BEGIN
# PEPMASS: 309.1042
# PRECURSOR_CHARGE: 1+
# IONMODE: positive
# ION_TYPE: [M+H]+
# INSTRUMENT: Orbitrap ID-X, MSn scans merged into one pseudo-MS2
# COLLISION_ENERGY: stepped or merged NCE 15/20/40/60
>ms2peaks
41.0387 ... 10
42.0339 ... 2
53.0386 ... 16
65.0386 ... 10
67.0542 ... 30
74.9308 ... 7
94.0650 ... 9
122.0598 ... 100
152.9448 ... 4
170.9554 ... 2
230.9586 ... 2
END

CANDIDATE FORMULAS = C15H14F2N2O3 (-1.1 ppm), C11H18F5O2P (+1.5 ppm), C15H17ClF4 (+4.6 ppm), C12H15F3N2O4 (-4.8 ppm); 30 CHNOPSFCl formulas within 5 ppm
FORMULA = C15H14F2N2O3
FRAGMENTS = 122.0598 C7H8NO+, 94.0650 C6H8N+, 65.0386 C5H5+
SMILES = c1(C)[nH]c(C)cc1C(=O)NC(C(=O)O)c1cc(F)ccc1F
